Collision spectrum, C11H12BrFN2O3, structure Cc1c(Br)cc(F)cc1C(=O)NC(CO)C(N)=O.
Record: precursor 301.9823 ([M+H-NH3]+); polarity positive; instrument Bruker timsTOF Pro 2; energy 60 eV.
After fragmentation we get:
{"m_z": [191.015,107.029,103.056], "int": [15,100,84]}
